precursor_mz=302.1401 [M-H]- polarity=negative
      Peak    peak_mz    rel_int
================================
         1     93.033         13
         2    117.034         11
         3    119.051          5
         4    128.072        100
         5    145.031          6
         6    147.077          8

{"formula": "C17H21NO4", "fragments": "145.031 C9H5O2-; 128.072 C6H10NO2-; 119.051 C8H7O-; 117.034 C8H5O-", "smiles": "O=C(O)C1CCCCN1C(=O)CC1CCOc2ccccc21", "name": "1-[2-(3,4-dihydro-2H-1-benzopyran-4-yl)acetyl]piperidine-2-carboxylic acid", "instrument": "Bruker timsTOF Pro 2", "collision_energy": "60 eV", "ccs": "173.9"}
